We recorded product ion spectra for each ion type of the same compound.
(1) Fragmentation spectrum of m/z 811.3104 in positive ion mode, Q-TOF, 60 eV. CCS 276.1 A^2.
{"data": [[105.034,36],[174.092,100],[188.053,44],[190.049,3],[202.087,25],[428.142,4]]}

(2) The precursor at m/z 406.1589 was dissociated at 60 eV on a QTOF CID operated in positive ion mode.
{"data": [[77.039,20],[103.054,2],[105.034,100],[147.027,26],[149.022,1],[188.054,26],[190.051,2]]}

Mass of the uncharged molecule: 405.1516 from 811.3104 as [2M+H]+; 405.1516 from 406.1589 as [M+H]+.
Q: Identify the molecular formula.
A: C23H23N3O2S
Q: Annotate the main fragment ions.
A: from the [M+H]+ precursor, 188.054 C11H10NS+; 105.034 C7H5O+; 77.039 C6H5+
Q: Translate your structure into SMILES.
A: Cc1nc(-c2ccc(CNC(=O)C3CCCN3C(=O)c3ccccc3)cc2)cs1
